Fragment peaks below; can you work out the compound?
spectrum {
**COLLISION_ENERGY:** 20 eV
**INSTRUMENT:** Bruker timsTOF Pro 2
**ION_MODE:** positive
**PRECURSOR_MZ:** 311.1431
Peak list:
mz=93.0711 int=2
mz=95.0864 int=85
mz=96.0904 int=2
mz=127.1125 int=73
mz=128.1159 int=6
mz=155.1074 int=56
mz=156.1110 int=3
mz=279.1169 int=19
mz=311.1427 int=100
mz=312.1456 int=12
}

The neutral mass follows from [M+H]+ as 311.1431 - 1.0073 = 310.1358 Da.
Taking C15H22N2O3S from the 35 candidates at 10 ppm (+2.3 ppm error, RDBE 6).
The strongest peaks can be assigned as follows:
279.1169 C14H19N2O2S+, loss of methanol (CH4O)
155.1074 C9H15O2+, loss of C6H8N2OS
127.1125 C8H15O+, loss of C7H8N2O2S
95.0864 C7H11+, loss of C8H12N2O3S
The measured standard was 1-(2-methoxyethyl)-N-{4H,6H,7H-pyrano[4,3-d][1,3]thiazol-2-yl}cyclopentane-1-carboxamide (C15H22N2O3S), SMILES COCCC1(C(=O)Nc2nc3c(s2)COCC3)CCCC1.
